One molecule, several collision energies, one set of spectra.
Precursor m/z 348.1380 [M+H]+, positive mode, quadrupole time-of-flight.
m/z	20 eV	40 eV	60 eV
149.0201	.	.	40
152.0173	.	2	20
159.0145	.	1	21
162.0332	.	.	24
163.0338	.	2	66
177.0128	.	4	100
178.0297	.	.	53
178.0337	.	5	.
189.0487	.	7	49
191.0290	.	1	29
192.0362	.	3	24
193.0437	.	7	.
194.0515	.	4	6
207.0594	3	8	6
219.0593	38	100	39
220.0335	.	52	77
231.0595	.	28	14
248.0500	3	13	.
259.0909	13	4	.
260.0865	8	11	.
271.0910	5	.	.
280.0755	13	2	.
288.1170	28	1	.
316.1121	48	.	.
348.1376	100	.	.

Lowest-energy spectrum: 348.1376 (C17H22N3O3S+) on top. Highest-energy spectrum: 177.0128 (C8H5N2OS+) on top.
{"fragments": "316.1121 C16H18N3O2S+; 288.1170 C15H18N3OS+; 280.0755 C12H14N3O3S+; 260.0865 C13H14N3OS+; 248.0500 C11H10N3O2S+; 192.0362 C9H8N2OS+; 191.0290 C9H7N2OS+; 189.0487 C10H9N2S+", "formula": "C17H21N3O3S", "smiles": "COCc1nc(OC)c2c(C)c(C(=O)N3CCC34CCC4)sc2n1"}
